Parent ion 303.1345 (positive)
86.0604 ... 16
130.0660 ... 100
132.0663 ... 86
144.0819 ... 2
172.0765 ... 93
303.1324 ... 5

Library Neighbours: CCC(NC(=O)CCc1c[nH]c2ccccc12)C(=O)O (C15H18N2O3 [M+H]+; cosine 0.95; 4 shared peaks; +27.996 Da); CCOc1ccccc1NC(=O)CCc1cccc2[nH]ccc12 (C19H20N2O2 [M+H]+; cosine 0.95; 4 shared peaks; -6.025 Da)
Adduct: [M+H]+
Formula: C16H18N2O4
Fragments: 172.0765 C11H10NO+, 132.0663 C5H10NO3+, 130.0660 C9H8N+, 86.0604 C4H8NO+
Smiles: O=C(O)C1COCCN1C(=O)CCc1ccc2[nH]ccc2c1
Instrument: Bruker timsTOF Pro 2
Collision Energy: 20 eV
Ccs: 169.7
